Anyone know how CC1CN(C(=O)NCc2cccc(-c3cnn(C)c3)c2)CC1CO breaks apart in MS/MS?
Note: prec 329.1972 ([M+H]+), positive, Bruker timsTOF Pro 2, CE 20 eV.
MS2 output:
98.0969:47 116.1076:999 142.0870:159 159.0925:43 171.0924:244 214.0981:20 329.1980:903
Collision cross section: 186.8
